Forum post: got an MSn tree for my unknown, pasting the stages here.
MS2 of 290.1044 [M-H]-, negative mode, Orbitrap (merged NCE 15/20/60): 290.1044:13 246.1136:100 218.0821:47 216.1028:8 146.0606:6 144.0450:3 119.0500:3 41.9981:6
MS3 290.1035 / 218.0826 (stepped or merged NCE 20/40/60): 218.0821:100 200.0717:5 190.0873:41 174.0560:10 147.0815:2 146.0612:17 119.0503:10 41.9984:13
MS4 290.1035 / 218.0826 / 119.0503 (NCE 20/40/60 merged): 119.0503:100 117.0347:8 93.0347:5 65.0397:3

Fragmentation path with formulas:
C15H16NO5-, minus C3H4O2 gives C12H12NO3-, minus C4H5NO2 gives C8H7O-
formula	C15H17NO5
smiles	O=C(NC(C(=O)O)c1ccc2c(c1)CCO2)C1CCCO1
name	2-(2,3-dihydro-1-benzofuran-5-yl)-2-{[(2S)-oxolan-2-yl]formamido}acetic acid
